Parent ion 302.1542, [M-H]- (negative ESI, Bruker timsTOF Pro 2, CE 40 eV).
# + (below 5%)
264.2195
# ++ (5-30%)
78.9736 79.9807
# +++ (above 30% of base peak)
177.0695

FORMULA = C13H25N3O3S
FRAGMENTS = 177.0695 C6H13N2O2S-, 79.9807 H2NO2S-, 78.9736 HNO2S-
SMILES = CC(C)=CCCNC(=O)N1CCC(CS(N)(=O)=O)CC1
